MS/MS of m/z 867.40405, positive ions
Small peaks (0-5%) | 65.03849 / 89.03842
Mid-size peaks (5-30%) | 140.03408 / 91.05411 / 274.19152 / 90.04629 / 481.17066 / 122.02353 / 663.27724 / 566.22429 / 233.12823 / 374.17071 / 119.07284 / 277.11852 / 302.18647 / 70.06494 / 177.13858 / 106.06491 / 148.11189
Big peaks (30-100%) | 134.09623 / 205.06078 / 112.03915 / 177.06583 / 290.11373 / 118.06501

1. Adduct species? [M+H]+
2. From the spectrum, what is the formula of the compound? C45H54N8O10
3. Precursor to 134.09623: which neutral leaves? C36H43N7O10
4. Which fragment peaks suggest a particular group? 91.05411 = benzyl/tropylium; 70.06494 = pyrrolinium (proline/pyrrolidine immonium)
5. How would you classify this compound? Peptidomimetics / Depsipeptides
6. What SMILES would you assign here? CCC1NC(=O)C(NC(=O)c2ncccc2O)C(C)OC(=O)C(c2ccccc2)NC(=O)C2CC(=O)CCN2C(=O)C(Cc2ccc(N(C)C)cc2)N(C)C(=O)C2CCCN2C1=O
7. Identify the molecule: Pristinamycin IA
8. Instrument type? Orbitrap ID-X, MSn scans merged into one pseudo-MS2
9. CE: stepped or merged NCE 20/30/40/60
